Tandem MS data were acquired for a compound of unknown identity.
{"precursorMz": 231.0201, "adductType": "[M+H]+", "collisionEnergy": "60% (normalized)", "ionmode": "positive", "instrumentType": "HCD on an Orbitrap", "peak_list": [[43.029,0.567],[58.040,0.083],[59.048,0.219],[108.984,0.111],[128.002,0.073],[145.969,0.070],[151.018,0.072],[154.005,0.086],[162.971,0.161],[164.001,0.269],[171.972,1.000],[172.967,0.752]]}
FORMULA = C8H8Cl2N4
SMILES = NC(N)=NN=Cc1cccc(Cl)c1Cl
